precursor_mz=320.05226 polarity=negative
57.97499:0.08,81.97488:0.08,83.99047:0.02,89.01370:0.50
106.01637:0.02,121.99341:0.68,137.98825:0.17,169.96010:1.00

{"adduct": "[M-H]-", "formula": "C14H15N3O2S2", "precursor_ion": "C14H14N3O2S2-", "fragments": "169.96010 C5H2N2OS2-; 121.99341 C5H2N2S-", "groups": "methoxy, pyridine, thiophene, imidazole", "smiles": "n1cc(C)c(OC)c(C)c1C[S+]([O-])c1nc2sccc2[nH]1", "instrument": "Orbitrap ID-X", "collision_energy": "NCE 60%"}
